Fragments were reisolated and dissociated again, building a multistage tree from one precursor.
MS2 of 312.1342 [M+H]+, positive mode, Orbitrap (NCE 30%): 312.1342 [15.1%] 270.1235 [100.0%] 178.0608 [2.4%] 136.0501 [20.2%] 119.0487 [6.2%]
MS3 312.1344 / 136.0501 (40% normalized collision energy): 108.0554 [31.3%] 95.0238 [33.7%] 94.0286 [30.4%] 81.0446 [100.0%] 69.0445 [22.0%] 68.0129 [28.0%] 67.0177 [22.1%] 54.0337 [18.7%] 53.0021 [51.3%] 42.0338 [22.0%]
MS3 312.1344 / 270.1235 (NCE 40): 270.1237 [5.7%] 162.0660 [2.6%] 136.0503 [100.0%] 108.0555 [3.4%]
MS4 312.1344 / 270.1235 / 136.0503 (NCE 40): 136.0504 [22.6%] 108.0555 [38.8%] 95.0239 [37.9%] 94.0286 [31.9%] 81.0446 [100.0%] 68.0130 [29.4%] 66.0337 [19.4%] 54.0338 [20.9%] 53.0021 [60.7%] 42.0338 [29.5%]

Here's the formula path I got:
C17H18N3O3+, minus C11H12O2 gives C6H6N3O+
C17H18N3O3+, minus C2H2O gives C15H16N3O2+, minus C9H10O gives C6H6N3O+
Q: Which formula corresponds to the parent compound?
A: C17H17N3O3
Q: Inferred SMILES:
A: COc1ccc(C2CC(=O)c3cnc(NC(C)=O)nc3C2)cc1
